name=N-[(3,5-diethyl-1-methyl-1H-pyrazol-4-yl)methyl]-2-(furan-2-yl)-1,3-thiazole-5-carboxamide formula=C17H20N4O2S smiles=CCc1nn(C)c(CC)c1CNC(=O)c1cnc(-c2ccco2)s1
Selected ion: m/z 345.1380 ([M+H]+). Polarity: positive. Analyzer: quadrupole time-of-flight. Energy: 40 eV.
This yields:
m/z (Th)	111.093	123.093	136.100	139.124	150.002	151.124	177.996
norm. int.	2	16	5	11	7	100	11
annotation	C6H11N2+	C7H11N2+	C8H12N2+	C8H15N2+	C7H4NOS+	C9H15N2+	C8H4NO2S+
Collision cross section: 188.6
